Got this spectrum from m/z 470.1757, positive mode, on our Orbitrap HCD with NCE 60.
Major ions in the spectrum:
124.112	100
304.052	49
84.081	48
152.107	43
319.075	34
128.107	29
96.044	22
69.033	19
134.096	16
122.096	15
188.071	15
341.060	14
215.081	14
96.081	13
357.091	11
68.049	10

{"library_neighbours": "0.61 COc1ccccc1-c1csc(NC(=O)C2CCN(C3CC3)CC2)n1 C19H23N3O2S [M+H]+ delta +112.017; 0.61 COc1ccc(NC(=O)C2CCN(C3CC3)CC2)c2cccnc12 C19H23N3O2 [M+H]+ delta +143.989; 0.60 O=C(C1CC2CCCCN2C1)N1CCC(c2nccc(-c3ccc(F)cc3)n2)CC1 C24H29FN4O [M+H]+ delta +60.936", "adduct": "[M+H]+", "candidate_formulas": "C24H25ClFN5O2 (+0.7 ppm), C23H32ClNO5S (-1.2 ppm), C17H31ClF3NO8 (-1.3 ppm), C16H29ClF5N5OS (-3.7 ppm); 127 CHNOPSFCl formulas within 5 ppm", "formula": "C24H25ClFN5O2", "precursor_ion": "C24H26ClFN5O2+", "fragments": "341.060 C17H11ClFN4O+, 152.107 C9H14NO+, 134.096 C9H12N+, 124.112 C8H14N+, 122.096 C8H12N+, 96.044 C5H6NO+, 84.081 C5H10N+, 69.033 C4H5O+", "class": "Organoheterocyclic compounds > Diazanaphthalenes > Benzodiazines", "smiles": "n1cnc2cc(OC)c(NC(=O)C=CCN3CCCCC3)cc2c1Nc1ccc(F)c(Cl)c1", "name": "Dacomitinib"}
